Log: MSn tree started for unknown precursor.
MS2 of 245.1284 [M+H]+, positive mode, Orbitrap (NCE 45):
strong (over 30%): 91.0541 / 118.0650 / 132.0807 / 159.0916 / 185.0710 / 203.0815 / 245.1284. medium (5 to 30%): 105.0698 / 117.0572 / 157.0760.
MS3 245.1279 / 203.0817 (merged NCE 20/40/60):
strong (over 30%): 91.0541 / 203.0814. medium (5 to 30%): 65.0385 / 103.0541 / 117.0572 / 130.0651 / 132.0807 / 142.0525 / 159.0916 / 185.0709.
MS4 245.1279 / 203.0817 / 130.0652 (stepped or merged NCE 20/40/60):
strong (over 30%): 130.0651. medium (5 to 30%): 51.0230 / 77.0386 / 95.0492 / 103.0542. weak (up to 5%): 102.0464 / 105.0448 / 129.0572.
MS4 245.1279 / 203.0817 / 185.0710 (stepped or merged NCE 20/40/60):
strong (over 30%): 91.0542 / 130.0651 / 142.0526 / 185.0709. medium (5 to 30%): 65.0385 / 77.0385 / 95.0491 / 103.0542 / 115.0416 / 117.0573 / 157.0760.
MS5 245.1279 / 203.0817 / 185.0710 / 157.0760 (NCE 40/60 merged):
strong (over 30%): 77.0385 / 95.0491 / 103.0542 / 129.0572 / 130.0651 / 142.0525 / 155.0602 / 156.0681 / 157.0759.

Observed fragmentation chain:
C14H17N2O2+, minus C3H6 gives C11H11N2O2+, minus H2O gives C11H9N2O+, minus CO gives C10H9N2+
Formula	C14H16N2O2
Smiles	Cc1ccccc1-n1ncc(C(=O)O)c1C(C)C
Name	1-(2-methylphenyl)-5-(propan-2-yl)-1H-pyrazole-4-carboxylic acid
